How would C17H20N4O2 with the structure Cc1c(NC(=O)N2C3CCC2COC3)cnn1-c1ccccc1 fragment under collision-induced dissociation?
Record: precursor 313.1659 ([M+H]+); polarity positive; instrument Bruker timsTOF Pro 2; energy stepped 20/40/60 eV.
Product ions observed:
Dominant (>30%): 313.167, 200.083 | Intermediate (5-30%): 172.088, 157.075, 145.077, 130.066, 114.092 | Minor (<5%): 158.083, 156.068, 155.061, 118.065
